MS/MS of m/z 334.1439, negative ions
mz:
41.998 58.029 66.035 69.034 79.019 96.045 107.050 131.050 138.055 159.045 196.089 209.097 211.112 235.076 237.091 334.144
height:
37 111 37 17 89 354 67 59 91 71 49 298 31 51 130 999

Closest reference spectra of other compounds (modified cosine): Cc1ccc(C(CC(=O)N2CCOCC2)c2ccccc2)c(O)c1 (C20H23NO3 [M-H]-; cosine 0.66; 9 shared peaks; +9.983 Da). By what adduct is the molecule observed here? [M-H]-. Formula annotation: C21H21NO3. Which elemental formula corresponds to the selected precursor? C21H20NO3-. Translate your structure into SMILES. Cc1ccc(O)c(C(CC(=O)NCc2ccco2)c2ccccc2)c1. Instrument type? Orbitrap ID-X. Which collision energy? NCE 20/45/60 merged.
